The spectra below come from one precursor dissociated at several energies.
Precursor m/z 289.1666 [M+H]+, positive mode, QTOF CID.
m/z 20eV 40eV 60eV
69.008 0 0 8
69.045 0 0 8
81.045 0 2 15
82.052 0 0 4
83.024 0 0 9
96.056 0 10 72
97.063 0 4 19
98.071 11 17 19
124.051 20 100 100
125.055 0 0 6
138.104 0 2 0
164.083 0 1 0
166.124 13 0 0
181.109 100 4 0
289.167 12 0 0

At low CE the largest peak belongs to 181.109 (C8H13N4O+); by high CE, 124.051 (C5H6N3O+) is largest.
Main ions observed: 181.109 C8H13N4O+; 166.124 C10H16NO+; 124.051 C5H6N3O+; 98.071 C4H8N3+; 96.056 C4H6N3+; 81.045 C4H5N2+. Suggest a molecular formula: C15H20N4O2. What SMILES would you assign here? Cc1ccccc1OC(C)CNC(=O)Nc1ccn(C)n1.
